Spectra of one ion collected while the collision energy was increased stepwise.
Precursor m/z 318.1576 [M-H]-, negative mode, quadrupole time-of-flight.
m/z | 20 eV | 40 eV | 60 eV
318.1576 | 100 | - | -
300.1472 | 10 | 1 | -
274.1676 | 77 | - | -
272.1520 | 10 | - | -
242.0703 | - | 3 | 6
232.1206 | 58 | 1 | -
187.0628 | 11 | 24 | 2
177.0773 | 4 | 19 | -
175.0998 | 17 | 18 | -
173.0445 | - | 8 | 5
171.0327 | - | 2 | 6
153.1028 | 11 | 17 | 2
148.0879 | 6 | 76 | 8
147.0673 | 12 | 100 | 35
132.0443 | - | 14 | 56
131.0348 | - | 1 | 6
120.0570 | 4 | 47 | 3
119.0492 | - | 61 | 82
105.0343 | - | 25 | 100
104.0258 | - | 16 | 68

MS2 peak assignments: 274.1676 C14H20N5O-, 232.1206 C11H14N5O-, 187.0628 C9H7N4O-, 177.0773 C8H9N4O-, 175.0998 C9H11N4-, 148.0879 C8H10N3-, 147.0673 C7H7N4-. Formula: C15H21N5O3. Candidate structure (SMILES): CCCN(CC(=O)O)C(=O)c1cn(C)nc1-c1cnn(CC)c1.
